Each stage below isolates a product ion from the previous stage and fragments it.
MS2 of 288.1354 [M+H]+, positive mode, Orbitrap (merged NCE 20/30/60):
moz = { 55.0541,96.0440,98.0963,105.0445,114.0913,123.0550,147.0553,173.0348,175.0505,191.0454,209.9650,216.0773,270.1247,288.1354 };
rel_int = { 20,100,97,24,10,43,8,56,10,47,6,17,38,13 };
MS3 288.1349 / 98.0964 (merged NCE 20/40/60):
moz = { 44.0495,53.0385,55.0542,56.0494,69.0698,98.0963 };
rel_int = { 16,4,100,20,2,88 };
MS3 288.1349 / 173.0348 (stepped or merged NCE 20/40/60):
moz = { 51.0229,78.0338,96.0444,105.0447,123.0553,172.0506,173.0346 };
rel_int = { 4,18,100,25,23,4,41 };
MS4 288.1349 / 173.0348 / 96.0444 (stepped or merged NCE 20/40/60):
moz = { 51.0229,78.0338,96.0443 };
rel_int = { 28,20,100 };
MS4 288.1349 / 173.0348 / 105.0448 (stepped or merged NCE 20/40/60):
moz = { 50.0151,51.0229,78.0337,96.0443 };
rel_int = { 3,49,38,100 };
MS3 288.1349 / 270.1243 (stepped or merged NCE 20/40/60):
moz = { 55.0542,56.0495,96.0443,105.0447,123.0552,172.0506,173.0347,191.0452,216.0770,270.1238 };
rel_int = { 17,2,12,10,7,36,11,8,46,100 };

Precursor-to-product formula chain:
C15H18N3O3+, minus C9H6N2O3 gives C6H12N+
C15H18N3O3+, minus C6H13NO gives C9H5N2O2+
C15H18N3O3+, minus H2O gives C15H16N3O2+
Determine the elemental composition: C15H17N3O3
Best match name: N-cyclobutyl-N-(2-hydroxyethyl)-4-oxo-4H-pyrido[1,2-a]pyrimidine-3-carboxamide
Report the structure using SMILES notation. O=C(c1cnc2ccccn2c1=O)N(CCO)C1CCC1
